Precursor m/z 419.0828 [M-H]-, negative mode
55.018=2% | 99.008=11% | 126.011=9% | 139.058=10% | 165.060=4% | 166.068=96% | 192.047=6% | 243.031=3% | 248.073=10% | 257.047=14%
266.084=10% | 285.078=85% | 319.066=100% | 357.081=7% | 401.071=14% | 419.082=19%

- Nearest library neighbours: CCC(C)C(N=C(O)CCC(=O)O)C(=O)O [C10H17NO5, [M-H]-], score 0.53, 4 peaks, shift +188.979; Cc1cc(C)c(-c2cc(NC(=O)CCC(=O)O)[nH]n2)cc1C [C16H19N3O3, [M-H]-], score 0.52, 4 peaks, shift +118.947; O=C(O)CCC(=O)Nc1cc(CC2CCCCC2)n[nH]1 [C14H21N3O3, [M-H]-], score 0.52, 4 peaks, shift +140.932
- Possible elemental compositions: C20H14FN6O2P (+0.2 ppm), C18H23ClFO6P (-1.0 ppm), C22H12N8S (-1.2 ppm), C20H21ClN2O4S (-2.3 ppm); 136 CHNOPSFCl formulas within 5 ppm
- Which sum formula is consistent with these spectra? C20H21ClN2O4S
- Exercise: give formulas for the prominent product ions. 401.071 C20H18ClN2O3S-, 166.068 C9H12NS-, 99.008 C4H3O3-
- What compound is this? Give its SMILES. CC1CCc2c(sc(NC(=O)CCC(=O)O)c2C(=O)Nc2ccc(Cl)cc2)C1
- Instrument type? Orbitrap ID-X
- Collision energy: merged NCE 20/30/60
